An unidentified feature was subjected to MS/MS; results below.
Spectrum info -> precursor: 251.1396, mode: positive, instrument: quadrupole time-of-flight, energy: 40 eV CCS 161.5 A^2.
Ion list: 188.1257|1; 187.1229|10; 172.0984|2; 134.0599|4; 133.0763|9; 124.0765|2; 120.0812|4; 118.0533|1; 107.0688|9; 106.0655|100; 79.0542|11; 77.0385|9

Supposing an [M+H]+ ion, M works out to 251.1396 - 1.0073 = 250.1323 Da.
We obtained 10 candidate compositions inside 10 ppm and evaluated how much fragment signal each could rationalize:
C13H18N2O3 +2.3 ppm, 99%
C11H20F2N2S +3.2 ppm, 15%
C7H19N6O2P +6.4 ppm, 27%
C11H15FN6 -7.6 ppm, 94%
Chosen: C13H18N2O3. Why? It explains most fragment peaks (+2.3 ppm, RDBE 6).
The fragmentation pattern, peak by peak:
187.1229 C12H15N2+, loss of CH4O3
134.0599 C8H8NO+, loss of C5H11NO2
133.0763 C8H9N2+, loss of C5H10O3
106.0655 C7H8N+, loss of C6H11NO3
77.0385 C6H5+, loss of C7H14N2O3
Q: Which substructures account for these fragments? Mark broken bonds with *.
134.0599 *C(=O)c1cc(CC)ccn1
106.0655 *c1cc(CC)ccn1
In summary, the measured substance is CCc1ccnc(C(=O)NC(C(=O)O)C(C)C)c1, of composition C13H18N2O3.
